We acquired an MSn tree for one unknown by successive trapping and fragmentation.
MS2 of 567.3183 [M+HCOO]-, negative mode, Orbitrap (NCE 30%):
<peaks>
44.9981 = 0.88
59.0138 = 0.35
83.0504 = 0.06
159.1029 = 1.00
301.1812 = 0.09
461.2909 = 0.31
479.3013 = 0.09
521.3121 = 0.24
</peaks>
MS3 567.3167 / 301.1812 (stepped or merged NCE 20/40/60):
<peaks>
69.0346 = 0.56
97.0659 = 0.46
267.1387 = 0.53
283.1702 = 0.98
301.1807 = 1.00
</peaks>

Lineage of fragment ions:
C30H47O10-, minus C11H22O7 gives C19H25O3-
Which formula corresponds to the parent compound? C29H46O8
Ontology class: Steroids and steroid derivatives
Identify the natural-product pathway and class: Terpenoids / Steroids / Ecdysteroids
Structure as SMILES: C12CC(O)C(OC(C)=O)CC1(C)C1CCC3(C)C(C(C)(O)C(O)CCC(C)(C)O)CCC3(O)C1=CC2=O
Which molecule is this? 2-O-Acetyl-20-hydroxyecdysone
Taxonomic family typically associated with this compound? Asteraceae
